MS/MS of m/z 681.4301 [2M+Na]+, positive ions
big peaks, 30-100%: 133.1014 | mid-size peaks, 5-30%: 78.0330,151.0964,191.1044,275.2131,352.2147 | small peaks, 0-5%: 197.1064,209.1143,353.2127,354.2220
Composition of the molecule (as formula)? C18H27N5O
Give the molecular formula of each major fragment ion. 133.1014 C10H13+
Proposed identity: 4-methoxy-1-{1-[(2,4,6-trimethylphenyl)methyl]-1H-1,2,3,4-tetrazol-5-yl}azepane
Structure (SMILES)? COC1CCCN(c2nnnn2Cc2c(C)cc(C)cc2C)CC1
Which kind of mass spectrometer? Bruker timsTOF Pro 2
Which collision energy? 60 eV
CCS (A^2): 256.7
